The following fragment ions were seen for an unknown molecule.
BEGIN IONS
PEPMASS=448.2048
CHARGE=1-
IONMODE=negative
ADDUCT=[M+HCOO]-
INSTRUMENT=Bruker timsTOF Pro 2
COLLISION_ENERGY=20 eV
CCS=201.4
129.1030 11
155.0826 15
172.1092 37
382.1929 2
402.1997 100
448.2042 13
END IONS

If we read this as [M+HCOO]-, the neutral should be 448.2048 - 44.9982 = 403.2066 Da.
Formula: C22H27F2N3O2, -1.3 ppm, RDBE 10 (one of 76 candidates at 10 ppm).
Going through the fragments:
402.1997 C22H26F2N3O2-, loss of formic acid from the adduct (CH2O2)
172.1092 C7H14N3O2-, loss of C16H14F2O2
155.0826 C7H11N2O2-, loss of C16H17F2NO2
129.1030 C6H13N2O-, loss of C17H15F2NO3
Fragment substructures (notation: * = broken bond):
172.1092 *NC(=O)NC(C(N)=O)C(C)(C)C
155.0826 *C(=O)NC(C(N)=O)C(C)(C)C
129.1030 *NC(C(N)=O)C(C)(C)C
Top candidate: (2S)-2-({[1,3-bis(2-fluorophenyl)propan-2-yl]carbamoyl}amino)-3,3-dimethylbutanamide, C22H27F2N3O2, SMILES CC(C)(C)C(NC(=O)NC(Cc1ccccc1F)Cc1ccccc1F)C(N)=O
